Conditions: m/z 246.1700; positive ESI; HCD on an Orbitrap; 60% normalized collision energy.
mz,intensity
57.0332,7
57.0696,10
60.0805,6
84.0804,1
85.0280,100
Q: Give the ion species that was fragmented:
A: [M]+
Q: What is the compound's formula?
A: C12H24NO4+
Q: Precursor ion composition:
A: C12H24NO4+
Q: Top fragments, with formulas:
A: 85.0280 C4H5O2+, 57.0696 C4H9+, 57.0332 C3H5O+
Q: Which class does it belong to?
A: Organic nitrogen compounds > Organonitrogen compounds > Quaternary ammonium salts
Q: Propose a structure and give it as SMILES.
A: CC(C)CC(=O)OC(CC(=O)O)C[N+](C)(C)C
Q: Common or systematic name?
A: isovaleryl-l-carnitine
Q: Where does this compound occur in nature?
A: Panax ginseng
